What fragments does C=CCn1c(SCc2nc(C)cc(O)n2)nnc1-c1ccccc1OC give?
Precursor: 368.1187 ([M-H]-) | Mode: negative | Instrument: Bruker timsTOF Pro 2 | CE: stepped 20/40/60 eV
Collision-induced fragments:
81.0456:7[C4H5N2-] 118.0301:37 122.0485:10 123.0565:20[C6H7N2O-] 153.0130:59[C6H5N2OS-] 191.0161:14 200.0825:16[C11H10N3O-] 205.0317:9 206.0392:36[C9H8N3OS-] 214.0442:9[C11H8N3S-] 231.0470:37 368.1189:100[C18H18N5O2S-]
CCS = 184.4
